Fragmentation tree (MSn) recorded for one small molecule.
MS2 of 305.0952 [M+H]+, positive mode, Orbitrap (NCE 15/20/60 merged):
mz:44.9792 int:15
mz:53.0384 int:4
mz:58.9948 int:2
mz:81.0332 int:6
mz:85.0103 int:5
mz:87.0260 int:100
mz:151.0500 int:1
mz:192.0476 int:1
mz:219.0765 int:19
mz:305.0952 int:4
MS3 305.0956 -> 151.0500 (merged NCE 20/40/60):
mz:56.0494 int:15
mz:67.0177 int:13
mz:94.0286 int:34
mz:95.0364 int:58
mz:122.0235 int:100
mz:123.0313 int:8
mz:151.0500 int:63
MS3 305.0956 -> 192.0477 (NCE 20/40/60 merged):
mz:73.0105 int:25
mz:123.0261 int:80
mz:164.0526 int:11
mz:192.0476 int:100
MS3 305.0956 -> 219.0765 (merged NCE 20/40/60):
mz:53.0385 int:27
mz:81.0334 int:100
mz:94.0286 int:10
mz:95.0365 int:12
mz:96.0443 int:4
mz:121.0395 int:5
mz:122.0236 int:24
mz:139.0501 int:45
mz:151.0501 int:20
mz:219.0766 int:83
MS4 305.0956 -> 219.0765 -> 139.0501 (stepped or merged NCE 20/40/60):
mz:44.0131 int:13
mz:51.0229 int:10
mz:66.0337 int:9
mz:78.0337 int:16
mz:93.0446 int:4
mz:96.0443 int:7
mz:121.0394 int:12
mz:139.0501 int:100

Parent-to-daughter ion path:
C15H17N2O3S+ -(C8H10OS)-> C7H7N2O2+
C15H17N2O3S+ -(C5H7NO2)-> C10H10NOS+
C15H17N2O3S+ -(C4H6S)-> C11H11N2O3+ -(C5H4O)-> C6H7N2O2+
Formula	C15H16N2O3S
Smiles	O=C(NCc1ccco1)c1ccnc(OC2CCSC2)c1
